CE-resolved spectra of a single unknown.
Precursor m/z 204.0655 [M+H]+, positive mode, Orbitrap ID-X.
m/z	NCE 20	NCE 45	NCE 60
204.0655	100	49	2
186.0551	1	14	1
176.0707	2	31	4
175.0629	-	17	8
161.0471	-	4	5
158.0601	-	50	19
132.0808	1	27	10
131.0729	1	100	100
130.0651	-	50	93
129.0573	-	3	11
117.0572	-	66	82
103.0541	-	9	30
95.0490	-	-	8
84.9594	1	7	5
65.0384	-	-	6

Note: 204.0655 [C11H10NO3+] is the top peak at low CE, replaced by 131.0729 [C9H9N+] once the energy is high.
Q: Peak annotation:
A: 186.0551 C11H8NO2+; 176.0707 C10H10NO2+; 175.0629 C10H9NO2+; 158.0601 C10H8NO+; 132.0808 C9H10N+; 131.0729 C9H9N+; 130.0651 C9H8N+; 129.0573 C9H7N+
Q: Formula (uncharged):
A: C11H9NO3
Q: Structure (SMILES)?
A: Cc1nc(-c2ccco2)ccc1C(=O)O
